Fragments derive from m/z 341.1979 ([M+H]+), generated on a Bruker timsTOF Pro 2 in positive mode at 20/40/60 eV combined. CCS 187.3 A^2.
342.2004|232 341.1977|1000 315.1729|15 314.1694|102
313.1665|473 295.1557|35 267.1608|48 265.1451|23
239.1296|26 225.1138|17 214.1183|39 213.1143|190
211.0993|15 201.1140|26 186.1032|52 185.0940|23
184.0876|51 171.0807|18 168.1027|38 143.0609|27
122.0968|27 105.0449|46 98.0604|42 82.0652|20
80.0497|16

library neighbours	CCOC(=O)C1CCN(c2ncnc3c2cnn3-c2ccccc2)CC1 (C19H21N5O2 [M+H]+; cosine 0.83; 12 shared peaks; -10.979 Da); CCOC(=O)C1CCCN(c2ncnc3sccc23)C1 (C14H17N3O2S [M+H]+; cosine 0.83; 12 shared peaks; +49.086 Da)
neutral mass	340.1899
candidate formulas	C11H26ClFN8O (+1.2 ppm), C19H24N4O2 (+2.1 ppm), C16H30F2O3S (+6.6 ppm), C24H24N2 (-9.8 ppm); 39 CHNOPSFCl formulas within 10 ppm
formula	C19H24N4O2
name	ethyl 1-[5,6-dimethyl-2-(pyridin-3-yl)pyrimidin-4-yl]piperidine-4-carboxylate
smiles	CCOC(=O)C1CCN(c2nc(-c3cccnc3)nc(C)c2C)CC1
